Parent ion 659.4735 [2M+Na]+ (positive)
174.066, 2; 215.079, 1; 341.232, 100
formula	C18H30N4O
fragments	341.232 C18H30N4NaO+
smiles	CC(C)C1N(C(=O)NCCc2cnn(C)c2)CC12CCCCC2
instrument	Bruker timsTOF Pro 2
collision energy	60 eV
ccs	255.1
